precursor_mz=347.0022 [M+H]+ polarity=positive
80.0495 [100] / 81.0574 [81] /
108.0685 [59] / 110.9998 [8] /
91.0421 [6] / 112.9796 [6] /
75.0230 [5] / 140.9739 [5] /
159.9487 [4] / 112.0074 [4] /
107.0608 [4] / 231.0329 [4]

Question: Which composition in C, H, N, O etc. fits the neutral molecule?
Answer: C13H12Cl2N2O3S
Question: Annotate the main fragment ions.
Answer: 110.9998 C6H4Cl+, 108.0685 C6H8N2+, 107.0608 C6H7N2+, 91.0421 C6H5N+, 80.0495 C5H6N+, 75.0230 C6H3+
Question: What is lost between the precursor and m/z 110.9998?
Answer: C7H9ClN2O3S
Question: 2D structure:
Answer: COc1c(S(=O)(=O)Nc2cccc(C)n2)ccc(Cl)c1Cl
Question: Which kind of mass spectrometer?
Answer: Bruker timsTOF Pro 2
Question: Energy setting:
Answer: 60 eV
Question: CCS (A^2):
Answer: 170.3
